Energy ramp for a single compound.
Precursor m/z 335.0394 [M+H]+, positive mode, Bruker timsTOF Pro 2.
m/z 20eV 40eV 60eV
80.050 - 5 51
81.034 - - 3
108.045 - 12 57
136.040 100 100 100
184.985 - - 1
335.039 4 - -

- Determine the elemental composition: C15H15BrN2O2
- Which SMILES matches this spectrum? Cc1ccc(C(=O)N(C)c2ccc(Br)c(C)c2)c(=O)[nH]1
